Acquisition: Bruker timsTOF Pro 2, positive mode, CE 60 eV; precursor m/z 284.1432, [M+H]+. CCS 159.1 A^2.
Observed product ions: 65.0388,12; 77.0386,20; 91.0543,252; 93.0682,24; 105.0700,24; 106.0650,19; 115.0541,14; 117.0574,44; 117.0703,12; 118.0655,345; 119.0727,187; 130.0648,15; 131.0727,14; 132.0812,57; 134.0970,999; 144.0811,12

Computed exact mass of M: 283.1354
Give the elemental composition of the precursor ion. C13H22N3O2S+
Dominant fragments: 134.0970 C9H12N+; 132.0812 C9H10N+; 119.0727 C8H9N+; 118.0655 C8H8N+; 117.0574 C8H7N+; 91.0543 C7H7+
What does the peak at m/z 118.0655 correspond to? C8H8N+
Which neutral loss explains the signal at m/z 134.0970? C4H10N2O2S
Which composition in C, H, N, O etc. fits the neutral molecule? C13H21N3O2S
Total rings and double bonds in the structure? 5
Functional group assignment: aniline nitrogen; sulfonamide; benzene ring; piperazine
Report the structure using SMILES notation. Cc1ccccc1N1CCN(S(=O)(=O)N(C)C)CC1
